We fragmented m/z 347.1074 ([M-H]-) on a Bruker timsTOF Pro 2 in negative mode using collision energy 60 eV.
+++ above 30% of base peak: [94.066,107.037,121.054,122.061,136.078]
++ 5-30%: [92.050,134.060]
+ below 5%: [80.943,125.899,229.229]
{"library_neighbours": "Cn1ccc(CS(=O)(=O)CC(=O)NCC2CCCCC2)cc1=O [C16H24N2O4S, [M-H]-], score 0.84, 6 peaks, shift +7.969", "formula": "C17H20N2O4S", "fragments": "122.061 C7H8NO-, 121.054 C7H7NO-, 94.066 C6H8N-", "smiles": "Cn1ccc(CS(=O)(=O)CC(=O)NCCc2ccccc2)cc1=O"}
